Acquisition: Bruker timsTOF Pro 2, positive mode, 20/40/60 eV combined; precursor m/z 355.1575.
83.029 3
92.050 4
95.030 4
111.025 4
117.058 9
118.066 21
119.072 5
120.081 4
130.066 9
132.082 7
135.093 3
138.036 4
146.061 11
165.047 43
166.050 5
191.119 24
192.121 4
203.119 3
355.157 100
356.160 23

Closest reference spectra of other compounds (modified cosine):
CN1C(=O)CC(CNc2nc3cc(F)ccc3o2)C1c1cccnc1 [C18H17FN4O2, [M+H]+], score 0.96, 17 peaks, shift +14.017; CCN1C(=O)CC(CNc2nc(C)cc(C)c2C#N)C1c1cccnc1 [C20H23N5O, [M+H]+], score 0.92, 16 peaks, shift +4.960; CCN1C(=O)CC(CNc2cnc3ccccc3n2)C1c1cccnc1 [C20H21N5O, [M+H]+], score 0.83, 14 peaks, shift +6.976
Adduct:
[M+H]+
What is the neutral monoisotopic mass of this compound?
354.1492
Formula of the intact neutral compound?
C19H19FN4O2
Main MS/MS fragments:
165.047 C8H6FN2O+; 138.036 C7H5FNO+; 120.081 C8H10N+; 92.050 C6H6N+
Structural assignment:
c1cncc(C2C(CNc3nc4cc(F)ccc4o3)CC(=O)N2CC)c1
